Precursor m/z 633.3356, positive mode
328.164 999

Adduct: [2M+Na]+
Formula: C16H23N3O3
Instrument: Bruker timsTOF Pro 2
Collision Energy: 20/40/60 eV combined
Ccs: 253.6
